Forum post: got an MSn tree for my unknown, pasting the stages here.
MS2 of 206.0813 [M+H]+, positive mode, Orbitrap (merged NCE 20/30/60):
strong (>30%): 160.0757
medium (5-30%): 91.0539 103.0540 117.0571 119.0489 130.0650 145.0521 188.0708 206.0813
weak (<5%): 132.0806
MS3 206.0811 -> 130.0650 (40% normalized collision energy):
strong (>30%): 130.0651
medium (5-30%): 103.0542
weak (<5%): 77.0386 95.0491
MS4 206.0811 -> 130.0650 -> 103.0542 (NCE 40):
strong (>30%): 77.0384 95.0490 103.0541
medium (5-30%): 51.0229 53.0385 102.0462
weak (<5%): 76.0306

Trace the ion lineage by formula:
C11H12NO3+ -(C2H4O3)-> C9H8N+ -(CHN)-> C8H7+
What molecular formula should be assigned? C11H11NO3
Suggested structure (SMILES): O=C(O)CN1CCc2ccccc2C1=O
